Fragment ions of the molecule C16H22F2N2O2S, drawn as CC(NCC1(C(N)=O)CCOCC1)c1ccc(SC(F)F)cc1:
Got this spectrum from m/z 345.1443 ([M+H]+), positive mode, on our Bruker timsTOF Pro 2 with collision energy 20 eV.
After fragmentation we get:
142.0868 ... 11 C7H12NO2+; 159.1135 ... 17 C7H15N2O2+; 187.0395 ... 100 C9H9F2S+; 189.0351 ... 5; 345.1446 ... 14 C16H23F2N2O2S+
